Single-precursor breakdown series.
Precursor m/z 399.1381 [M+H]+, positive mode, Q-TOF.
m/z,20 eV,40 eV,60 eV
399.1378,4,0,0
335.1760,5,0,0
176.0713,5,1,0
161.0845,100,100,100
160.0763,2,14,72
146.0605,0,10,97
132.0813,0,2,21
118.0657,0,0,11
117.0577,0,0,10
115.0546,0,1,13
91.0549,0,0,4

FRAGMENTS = 161.0845 C10H11NO+; 160.0763 C10H10NO+; 146.0605 C9H8NO+; 132.0813 C9H10N+; 118.0657 C8H8N+; 117.0577 C8H7N+; 115.0546 C9H7+
FORMULA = C21H22N2O4S
NAME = 1-acetyl-N-(2,3-dimethyl-1-benzofuran-5-yl)-1,2,3,4-tetrahydroquinoline-7-sulfonamide
SMILES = CC(=O)N1CCCc2ccc(S(=O)(=O)Nc3ccc4oc(C)c(C)c4c3)cc21
